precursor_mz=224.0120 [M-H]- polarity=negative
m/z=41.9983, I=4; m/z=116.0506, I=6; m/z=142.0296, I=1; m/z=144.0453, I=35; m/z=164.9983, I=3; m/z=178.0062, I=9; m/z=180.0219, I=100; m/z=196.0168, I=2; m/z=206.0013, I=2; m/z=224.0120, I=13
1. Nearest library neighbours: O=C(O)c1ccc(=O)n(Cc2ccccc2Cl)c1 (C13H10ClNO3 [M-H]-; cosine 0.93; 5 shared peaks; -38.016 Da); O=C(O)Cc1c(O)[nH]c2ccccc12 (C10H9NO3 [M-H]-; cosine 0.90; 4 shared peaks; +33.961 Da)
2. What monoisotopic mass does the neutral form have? 225.0193
3. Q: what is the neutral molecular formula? C10H8ClNO3
4. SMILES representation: O=C(O)CC1C(=O)Nc2ccc(Cl)cc21
5. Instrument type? Orbitrap ID-X, MSn scans merged into one pseudo-MS2
6. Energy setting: stepped or merged NCE 20/30/40/60
